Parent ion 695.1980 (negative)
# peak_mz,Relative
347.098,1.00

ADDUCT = [2M-H]-
FORMULA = C16H14F2N4O3
PRECURSOR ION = C32H27F4N8O6-
INSTRUMENT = Bruker timsTOF Pro 2
COLLISION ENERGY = 20 eV
CCS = 260.5
